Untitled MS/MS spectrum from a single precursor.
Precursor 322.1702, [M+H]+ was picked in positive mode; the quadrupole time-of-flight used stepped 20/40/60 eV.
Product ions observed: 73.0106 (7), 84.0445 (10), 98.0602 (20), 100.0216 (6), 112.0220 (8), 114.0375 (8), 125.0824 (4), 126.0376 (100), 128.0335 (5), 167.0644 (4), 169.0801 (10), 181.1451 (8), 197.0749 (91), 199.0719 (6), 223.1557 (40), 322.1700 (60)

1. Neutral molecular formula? C15H23N5OS
2. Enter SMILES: Cc1csc(C2CN(Cc3ncnn3CC(C)C)CCO2)n1
